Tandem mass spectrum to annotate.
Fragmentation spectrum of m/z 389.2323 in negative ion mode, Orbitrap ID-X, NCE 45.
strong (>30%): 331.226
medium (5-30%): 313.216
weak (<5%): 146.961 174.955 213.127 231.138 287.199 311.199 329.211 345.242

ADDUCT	[M-H]-
NEUTRAL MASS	390.2406
PRECURSOR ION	C23H33O5-
FRAGMENTS	331.226 C21H31O3-, 313.216 C21H29O2-
FORMULA	C23H34O5
RDBE	7
CLASS	Benzene and substituted derivatives / Phenoxyacetic acid derivatives
GROUPS	carboxylic acid; alcohol; benzene ring
SMILES	c1ccc(OCC(=O)O)c2c1CC1C(C2)CC(O)C1CCC(O)CCCCC
NAME	Treprostinil
